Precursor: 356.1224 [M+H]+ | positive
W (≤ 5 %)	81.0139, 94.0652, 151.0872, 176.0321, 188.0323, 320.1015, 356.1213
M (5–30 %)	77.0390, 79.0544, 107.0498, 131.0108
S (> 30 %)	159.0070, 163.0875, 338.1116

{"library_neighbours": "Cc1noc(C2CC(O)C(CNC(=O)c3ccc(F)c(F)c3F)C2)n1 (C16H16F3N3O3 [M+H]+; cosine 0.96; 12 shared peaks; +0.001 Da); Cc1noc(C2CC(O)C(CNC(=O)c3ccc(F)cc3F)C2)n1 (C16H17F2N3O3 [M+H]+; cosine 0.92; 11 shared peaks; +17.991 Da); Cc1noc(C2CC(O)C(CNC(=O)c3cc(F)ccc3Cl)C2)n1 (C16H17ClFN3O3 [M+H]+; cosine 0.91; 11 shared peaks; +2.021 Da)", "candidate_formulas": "C16H16F3N3O3 (+2.1 ppm), C24H15F2N (-6.0 ppm), C10H21ClF3N3O5 (+8.3 ppm); 86 CHNOPSFCl formulas within 10 ppm", "formula": "C16H16F3N3O3", "fragments": "338.1116 C16H15F3N3O2+, 176.0321 C7H5F3NO+, 131.0108 C6H2F3+, 79.0544 C6H7+, 77.0390 C6H5+", "name": "3,4,5-trifluoro-N-{[(1R,2R,4S)-2-hydroxy-4-(3-methyl-1,2,4-oxadiazol-5-yl)cyclopentyl]methyl}benzamide", "smiles": "Cc1noc(C2CC(O)C(CNC(=O)c3cc(F)c(F)c(F)c3)C2)n1", "instrument": "Bruker timsTOF Pro 2", "collision_energy": "stepped 20/40/60 eV", "ccs": "178.2"}
